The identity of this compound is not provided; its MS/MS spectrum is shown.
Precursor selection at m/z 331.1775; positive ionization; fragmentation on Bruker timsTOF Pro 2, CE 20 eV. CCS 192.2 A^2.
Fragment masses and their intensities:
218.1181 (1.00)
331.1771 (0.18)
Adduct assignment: [M+H]+
What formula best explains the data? C17H22N4O3
What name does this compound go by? N1-(2,2-dimethylpropyl)-N4-[2-(1,2,4-oxadiazol-3-yl)ethyl]benzene-1,4-dicarboxamide
SMILES: CC(C)(C)CNC(=O)c1ccc(C(=O)NCCc2ncon2)cc1
